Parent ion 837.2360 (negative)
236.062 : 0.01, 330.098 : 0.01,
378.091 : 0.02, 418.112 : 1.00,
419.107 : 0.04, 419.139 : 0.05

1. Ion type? [2M-H]-
2. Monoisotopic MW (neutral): 419.1205
3. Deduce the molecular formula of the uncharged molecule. C19H16F3N5O3
4. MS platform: Bruker timsTOF Pro 2
5. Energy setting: 20/40/60 eV combined
6. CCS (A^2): 282.3
